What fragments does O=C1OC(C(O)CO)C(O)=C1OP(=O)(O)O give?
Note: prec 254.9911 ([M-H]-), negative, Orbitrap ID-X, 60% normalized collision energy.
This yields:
**DOMINANT, 30-100%** 78.959 [O3P-]
**INTERMEDIATE, 5-30%** 62.964 [O2P-]
